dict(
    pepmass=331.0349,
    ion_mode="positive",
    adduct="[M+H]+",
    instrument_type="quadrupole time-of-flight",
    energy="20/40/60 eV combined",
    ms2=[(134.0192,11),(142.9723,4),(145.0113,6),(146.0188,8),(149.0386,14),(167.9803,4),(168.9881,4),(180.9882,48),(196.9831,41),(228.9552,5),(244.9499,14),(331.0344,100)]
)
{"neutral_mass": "330.0263", "formula": "C13H15ClN2O2S2", "fragments": "244.9499 C9H6ClO2S2+, 228.9552 C9H6ClOS2+, 168.9881 C8H6ClS+, 167.9803 C8H5ClS+, 146.0188 C9H6S+, 145.0113 C9H5S+", "smiles": "Cc1sc2ccc(Cl)cc2c1S(=O)(=O)NC1CCNC1"}
